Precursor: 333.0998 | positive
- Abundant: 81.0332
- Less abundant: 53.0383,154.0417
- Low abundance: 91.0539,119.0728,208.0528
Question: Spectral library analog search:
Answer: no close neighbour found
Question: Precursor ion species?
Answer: [M+H]+
Question: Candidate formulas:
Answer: C15H19ClF2N2S (-0.1 ppm), C17H17ClN2O3 (-0.7 ppm), C12H20ClF3N2OS (-3.5 ppm), C14H18ClFN2O4 (-4.2 ppm); 37 CHNOPSFCl formulas within 5 ppm
Question: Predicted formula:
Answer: C17H17ClN2O3
Question: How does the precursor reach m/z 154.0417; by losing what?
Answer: C9H9NO3
Question: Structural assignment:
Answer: C1(C(=O)NCc2ccco2)CC(=O)N(c2ccc(C)c(Cl)c2)C1
Question: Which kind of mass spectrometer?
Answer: Orbitrap ID-X
Question: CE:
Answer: 60% (normalized)
